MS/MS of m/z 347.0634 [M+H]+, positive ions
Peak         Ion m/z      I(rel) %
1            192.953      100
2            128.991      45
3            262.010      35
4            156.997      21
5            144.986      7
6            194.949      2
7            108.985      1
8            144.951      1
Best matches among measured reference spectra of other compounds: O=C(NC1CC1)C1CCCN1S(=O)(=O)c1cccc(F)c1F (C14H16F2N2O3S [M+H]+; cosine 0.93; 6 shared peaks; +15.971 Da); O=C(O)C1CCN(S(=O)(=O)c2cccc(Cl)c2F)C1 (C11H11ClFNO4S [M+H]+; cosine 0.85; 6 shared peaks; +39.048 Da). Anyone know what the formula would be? C14H16ClFN2O3S. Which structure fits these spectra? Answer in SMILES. O=C(NC1CC1)C1CCCN1S(=O)(=O)c1cc(Cl)ccc1F. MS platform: Bruker timsTOF Pro 2. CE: 40 eV. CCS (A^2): 174.0.
